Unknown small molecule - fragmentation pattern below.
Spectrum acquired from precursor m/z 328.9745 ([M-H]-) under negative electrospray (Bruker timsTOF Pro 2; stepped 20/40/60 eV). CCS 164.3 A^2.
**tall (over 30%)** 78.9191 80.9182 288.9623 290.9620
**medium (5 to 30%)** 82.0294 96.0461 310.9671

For [M-H]- the neutral molecule weighs 328.9745 + 1.0073 = 329.9818.
Allowing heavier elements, C12H9BrF2N2O2 fits at +0.7 ppm (RDBE 8).
Which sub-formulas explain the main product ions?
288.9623 C12H6BrN2O2-, loss of F2H2
82.0294 C4H4NO-, loss of C8H4BrF2NO
78.9191 Br-, loss of C12H8F2N2O2; bromide
Structural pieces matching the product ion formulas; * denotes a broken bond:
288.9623 *c1cc(Br)cc(*)c1NC(=O)Cc1cc(C)on1
82.0294 *c1cc(C)on1
What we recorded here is N-(4-bromo-2,6-difluorophenyl)-2-(5-methyl-1,2-oxazol-3-yl)acetamide, with formula C12H9BrF2N2O2 and SMILES Cc1cc(CC(=O)Nc2c(F)cc(Br)cc2F)no1.
